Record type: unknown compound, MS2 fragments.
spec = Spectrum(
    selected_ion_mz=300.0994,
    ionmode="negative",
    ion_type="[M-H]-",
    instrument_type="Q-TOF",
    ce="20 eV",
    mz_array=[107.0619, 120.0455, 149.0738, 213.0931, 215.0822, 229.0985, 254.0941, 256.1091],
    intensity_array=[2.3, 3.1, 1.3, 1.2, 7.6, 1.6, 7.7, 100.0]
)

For [M-H]- the neutral molecule weighs 300.0994 + 1.0073 = 301.1067.
10 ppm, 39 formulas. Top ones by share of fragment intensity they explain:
C15H15N3O4 +1.4 ppm, 100%
C10H16ClN7O2 +4.2 ppm, 100%
C9H16N7O3P +4.8 ppm, 100%
C13H14F3N3O2 +9.5 ppm, 100%
Result: C15H15N3O4 (+1.4 ppm, RDBE 10). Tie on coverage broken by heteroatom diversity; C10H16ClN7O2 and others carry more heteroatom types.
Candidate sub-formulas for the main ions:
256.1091 C14H14N3O2-, loss of carbon dioxide (CO2)
254.0941 C14H12N3O2-, loss of formic acid (or H2O + CO) (CH2O2)
215.0822 C12H11N2O2-, loss of C3H3NO2
120.0455 C7H6NO-, loss of C8H8N2O3
Assigned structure CNc1ccc(C(=O)N2CCc3occc3C2C(=O)O)cn1; molecular formula C15H15N3O4.
